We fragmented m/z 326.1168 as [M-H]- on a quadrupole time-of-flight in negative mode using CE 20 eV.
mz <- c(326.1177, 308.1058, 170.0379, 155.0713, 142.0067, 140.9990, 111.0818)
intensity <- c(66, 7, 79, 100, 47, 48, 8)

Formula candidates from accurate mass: C16H22ClNO4 (+1.0 ppm), C14H24ClF2NOS (+1.7 ppm), C17H17N3O4 (+6.6 ppm), C7H18F5N7S (-7.3 ppm), C10H20F2N5O3P (-9.5 ppm); 50 CHNOPSFCl formulas within 10 ppm
Which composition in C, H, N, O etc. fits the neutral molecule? C16H22ClNO4
Give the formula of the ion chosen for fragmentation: C16H21ClNO4-
Give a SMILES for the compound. CCOc1c(Cl)cccc1NC(=O)CC(CC)(CC)C(=O)O
Substance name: 3-[(3-chloro-2-ethoxyphenyl)carbamoyl]-2,2-diethylpropanoic acid
